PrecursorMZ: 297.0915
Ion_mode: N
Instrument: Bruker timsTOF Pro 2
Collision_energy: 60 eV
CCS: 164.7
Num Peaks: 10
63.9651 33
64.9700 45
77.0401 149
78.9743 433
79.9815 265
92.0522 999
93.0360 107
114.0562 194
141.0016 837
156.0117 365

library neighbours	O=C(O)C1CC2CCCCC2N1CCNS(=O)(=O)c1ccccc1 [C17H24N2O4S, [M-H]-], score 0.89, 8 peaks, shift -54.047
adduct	[M-H]-
formula	C13H18N2O4S
fragments	156.0117 C6H6NO2S-; 141.0016 C6H5O2S-; 92.0522 C6H6N-; 79.9815 H2NO2S-; 78.9743 HNO2S-
groups	carboxylic acid, tertiary amine, sulfonamide, benzene ring, pyrrolidine
smiles	C1CCN(CCNS(=O)(=O)c2ccccc2)C1C(=O)O
